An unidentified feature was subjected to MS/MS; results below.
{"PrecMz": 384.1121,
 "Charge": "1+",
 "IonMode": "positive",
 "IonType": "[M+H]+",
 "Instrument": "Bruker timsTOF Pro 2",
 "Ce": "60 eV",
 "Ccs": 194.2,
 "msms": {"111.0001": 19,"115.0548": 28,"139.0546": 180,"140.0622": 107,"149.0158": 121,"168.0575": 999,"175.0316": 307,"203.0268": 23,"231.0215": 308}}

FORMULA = C20H18ClN3O3
GROUPS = amide; benzene ring; piperidine; aryl chloride
SMILES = O=C(c1ccc(Oc2cccc(Cl)c2)cc1)N1CCCCC1c1ncon1
